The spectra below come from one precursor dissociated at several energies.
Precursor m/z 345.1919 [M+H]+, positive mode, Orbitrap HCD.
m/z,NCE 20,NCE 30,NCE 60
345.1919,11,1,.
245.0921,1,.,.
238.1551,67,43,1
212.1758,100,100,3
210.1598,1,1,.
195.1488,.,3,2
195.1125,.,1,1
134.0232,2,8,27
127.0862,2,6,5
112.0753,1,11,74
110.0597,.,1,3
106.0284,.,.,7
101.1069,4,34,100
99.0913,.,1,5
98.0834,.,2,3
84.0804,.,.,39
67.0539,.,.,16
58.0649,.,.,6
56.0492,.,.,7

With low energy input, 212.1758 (C11H22N3O+) is the prominent product ion; with high energy input, 101.1069 (C5H13N2+) is.
Question: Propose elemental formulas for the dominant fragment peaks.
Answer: 238.1551 C12H20N3O2+, 212.1758 C11H22N3O+, 134.0232 C7H4NO2+, 112.0753 C6H10NO+, 101.1069 C5H13N2+, 84.0804 C5H10N+, 67.0539 C5H7+
Question: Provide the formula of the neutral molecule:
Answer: C18H24N4O3
Question: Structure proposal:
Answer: C1CN(C)CCN1C(=O)C1CCN(C(=O)c2cc3occc3[nH]2)CC1
